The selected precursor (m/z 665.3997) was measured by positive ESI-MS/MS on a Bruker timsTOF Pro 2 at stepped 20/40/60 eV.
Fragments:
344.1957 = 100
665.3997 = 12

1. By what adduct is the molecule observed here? [2M+Na]+
2. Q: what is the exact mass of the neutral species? 321.2052
3. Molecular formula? C17H27N3O3
4. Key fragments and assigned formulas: 344.1957 C17H27N3NaO3+
5. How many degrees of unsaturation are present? 6
